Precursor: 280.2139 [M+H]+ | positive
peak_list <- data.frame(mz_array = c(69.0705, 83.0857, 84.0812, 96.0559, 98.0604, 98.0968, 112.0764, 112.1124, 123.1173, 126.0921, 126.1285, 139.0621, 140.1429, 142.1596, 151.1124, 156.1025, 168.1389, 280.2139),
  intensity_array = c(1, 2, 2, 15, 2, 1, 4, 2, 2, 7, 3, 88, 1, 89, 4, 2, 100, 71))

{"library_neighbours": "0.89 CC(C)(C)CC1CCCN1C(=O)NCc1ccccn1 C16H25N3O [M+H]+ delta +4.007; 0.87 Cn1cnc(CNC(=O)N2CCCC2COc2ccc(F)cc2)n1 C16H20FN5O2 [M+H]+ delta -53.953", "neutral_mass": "279.2059", "candidate_formulas": "C11H26FN5O2 (-1.5 ppm), C14H25N5O (+2.6 ppm), C12H30N3O2P (-3.4 ppm); 6 CHNOPSFCl formulas within 10 ppm", "formula": "C14H25N5O", "fragments": "168.1389 C10H18NO+; 142.1596 C9H20N+; 139.0621 C5H7N4O+; 126.0921 C7H12NO+; 96.0559 C4H6N3+", "smiles": "C(=O)(NCc1ncn(C)n1)N1CCCC(C(C)C)CC1", "name": "N-[(1-methyl-1H-1,2,4-triazol-3-yl)methyl]-4-(propan-2-yl)azepane-1-carboxamide", "instrument": "Bruker timsTOF Pro 2", "collision_energy": "20 eV", "ccs": "169.9"}
